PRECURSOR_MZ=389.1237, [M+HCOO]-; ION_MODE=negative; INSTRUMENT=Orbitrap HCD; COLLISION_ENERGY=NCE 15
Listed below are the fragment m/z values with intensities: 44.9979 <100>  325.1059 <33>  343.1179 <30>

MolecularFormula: C19H20O6
Classification: Organoheterocyclic compounds > Lactones > Gamma butyrolactones
NP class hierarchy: Terpenoids / Diterpenoids / Colensane and Clerodane diterpenoids
Which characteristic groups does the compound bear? lactone; alcohol; furan
Common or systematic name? Teuflidin
In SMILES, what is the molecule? CC1CC2OC(=O)C3=C2C(CCC3O)C12CC(c1ccoc1)OC2=O
Best-known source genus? Teucrium
